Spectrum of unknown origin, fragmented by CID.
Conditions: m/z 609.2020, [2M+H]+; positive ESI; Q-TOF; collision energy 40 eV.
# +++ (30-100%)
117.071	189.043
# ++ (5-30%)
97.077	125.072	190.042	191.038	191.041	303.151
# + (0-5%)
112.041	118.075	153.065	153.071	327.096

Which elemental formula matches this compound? C16H17ClN2O2. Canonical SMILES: C(C(=O)N(C)C1CCc2ccccc21)c1c(C)noc1Cl. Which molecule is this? 2-(5-chloro-3-methyl-1,2-oxazol-4-yl)-N-(2,3-dihydro-1H-inden-1-yl)-N-methylacetamide.
